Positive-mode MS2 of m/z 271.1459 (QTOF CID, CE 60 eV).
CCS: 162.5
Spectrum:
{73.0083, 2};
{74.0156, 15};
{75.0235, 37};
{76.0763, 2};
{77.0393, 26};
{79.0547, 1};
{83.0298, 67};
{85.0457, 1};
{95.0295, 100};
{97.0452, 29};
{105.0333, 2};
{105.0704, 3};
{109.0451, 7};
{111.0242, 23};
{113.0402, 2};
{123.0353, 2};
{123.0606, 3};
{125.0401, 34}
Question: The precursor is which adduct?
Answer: [M+H]+
Question: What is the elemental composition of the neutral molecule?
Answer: C13H19FN2O3
Question: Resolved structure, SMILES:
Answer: CC(O)CNC(=O)NC(C)COc1ccc(F)cc1
Question: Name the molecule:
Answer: 1-[1-(4-fluorophenoxy)propan-2-yl]-3-[(2R)-2-hydroxypropyl]urea
